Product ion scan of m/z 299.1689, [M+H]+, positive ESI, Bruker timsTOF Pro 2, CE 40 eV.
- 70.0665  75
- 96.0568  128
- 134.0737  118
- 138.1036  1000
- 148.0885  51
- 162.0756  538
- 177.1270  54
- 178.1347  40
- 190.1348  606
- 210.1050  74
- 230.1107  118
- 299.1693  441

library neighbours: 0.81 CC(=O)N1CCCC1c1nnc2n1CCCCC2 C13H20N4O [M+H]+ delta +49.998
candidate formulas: C14H20F2N4O (+3.7 ppm), C12H26O8 (-3.8 ppm), C13H22N4O4 (-8.3 ppm); 23 CHNOPSFCl formulas within 10 ppm
formula: C14H20F2N4O
fragments: 70.0665 C4H8N+
smiles: CC(F)(F)C(=O)N1CCCC1c1nnc2n1CCCCC2
